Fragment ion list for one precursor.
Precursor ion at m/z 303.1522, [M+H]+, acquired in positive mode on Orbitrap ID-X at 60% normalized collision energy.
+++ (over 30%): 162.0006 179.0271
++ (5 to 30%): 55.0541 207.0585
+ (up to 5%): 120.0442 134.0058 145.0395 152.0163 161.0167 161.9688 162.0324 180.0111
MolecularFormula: C17H22N2OS
Name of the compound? 2-(ethylsulfanyl)-3-(4-methylcyclohexyl)-3,4-dihydroquinazolin-4-one
Structure, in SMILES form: CCSc1nc2ccccc2c(=O)n1C1CCC(C)CC1
